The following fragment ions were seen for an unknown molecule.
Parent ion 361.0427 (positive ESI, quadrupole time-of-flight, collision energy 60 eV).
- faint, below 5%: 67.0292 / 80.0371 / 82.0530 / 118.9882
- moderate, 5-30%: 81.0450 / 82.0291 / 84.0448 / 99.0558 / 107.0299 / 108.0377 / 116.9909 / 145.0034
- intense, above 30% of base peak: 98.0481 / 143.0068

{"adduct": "[M+H]+", "formula": "C14H14ClFN2O4S", "smiles": "Cc1cc(NC(=O)C(C)S(=O)(=O)Cc2c(F)cccc2Cl)on1"}
